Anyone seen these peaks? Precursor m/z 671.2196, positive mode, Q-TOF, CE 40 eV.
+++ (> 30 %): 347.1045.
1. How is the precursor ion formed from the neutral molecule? [2M+Na]+
2. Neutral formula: C15H20N2O4S
